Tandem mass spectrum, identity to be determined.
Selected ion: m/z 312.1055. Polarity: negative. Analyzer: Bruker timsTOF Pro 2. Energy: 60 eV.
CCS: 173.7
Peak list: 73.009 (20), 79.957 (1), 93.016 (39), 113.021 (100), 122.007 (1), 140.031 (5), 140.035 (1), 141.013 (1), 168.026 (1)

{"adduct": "[M-H]-", "fragments": "140.031 C7H4F2N-; 113.021 C6H3F2-", "formula": "C15H17F2NO4", "groups": "carboxylic acid; amide; benzene ring; aryl fluoride", "smiles": "O=C(O)CCN(Cc1ccc(F)c(F)c1)C(=O)C1CCCO1", "name": "3-{N-[(3,4-difluorophenyl)methyl]-1-(oxolan-2-yl)formamido}propanoic acid"}
